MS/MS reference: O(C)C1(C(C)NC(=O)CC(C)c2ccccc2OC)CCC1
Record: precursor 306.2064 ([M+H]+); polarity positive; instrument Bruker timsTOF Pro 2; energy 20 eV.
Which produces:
274.181	999
98.097	968
135.081	490
306.207	111
130.123	90
81.070	38
113.096	34
177.092	31
